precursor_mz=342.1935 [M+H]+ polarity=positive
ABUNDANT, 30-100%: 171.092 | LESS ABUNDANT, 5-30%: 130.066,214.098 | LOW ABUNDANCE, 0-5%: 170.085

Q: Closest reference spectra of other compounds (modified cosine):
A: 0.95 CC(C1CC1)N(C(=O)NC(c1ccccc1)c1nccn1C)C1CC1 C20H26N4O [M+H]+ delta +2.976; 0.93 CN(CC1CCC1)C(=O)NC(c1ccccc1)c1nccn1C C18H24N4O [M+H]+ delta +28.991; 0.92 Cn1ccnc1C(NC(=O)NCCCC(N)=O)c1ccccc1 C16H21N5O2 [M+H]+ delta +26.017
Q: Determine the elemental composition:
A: C18H23N5O2
Q: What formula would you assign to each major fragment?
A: 214.098 C12H12N3O+, 171.092 C11H11N2+
Q: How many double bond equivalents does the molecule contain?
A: 10
Q: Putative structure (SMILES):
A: CC(=O)N1CCN(C(=O)NC(c2ccccc2)c2nccn2C)CC1
Q: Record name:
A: 4-acetyl-N-[(1-methyl-1H-imidazol-2-yl)(phenyl)methyl]piperazine-1-carboxamide
Q: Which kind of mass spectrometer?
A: Bruker timsTOF Pro 2
Q: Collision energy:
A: 40 eV
Q: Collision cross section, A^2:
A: 175.2
